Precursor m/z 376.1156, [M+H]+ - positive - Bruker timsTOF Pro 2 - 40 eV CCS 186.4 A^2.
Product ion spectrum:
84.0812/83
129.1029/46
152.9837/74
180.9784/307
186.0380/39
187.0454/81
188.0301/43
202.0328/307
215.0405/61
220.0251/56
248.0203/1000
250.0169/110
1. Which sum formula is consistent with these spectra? C18H21N3O2S2
2. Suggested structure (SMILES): c1(C(=O)NC2CCCCNC2=O)c(-n2cccc2)sc2c1CCSC2
